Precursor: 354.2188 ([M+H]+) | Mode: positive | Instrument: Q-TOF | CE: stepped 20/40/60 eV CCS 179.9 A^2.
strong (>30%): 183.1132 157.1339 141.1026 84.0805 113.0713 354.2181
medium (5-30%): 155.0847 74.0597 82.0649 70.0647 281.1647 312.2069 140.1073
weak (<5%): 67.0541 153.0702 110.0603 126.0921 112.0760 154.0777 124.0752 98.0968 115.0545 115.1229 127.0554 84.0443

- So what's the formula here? C21H27N3O2
- Functional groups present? amide, urea, benzene ring, piperidine
- Connectivity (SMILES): c1ccc(CCNC(=O)N2CCC(N(C)C(C)=O)CC2)c2ccccc12
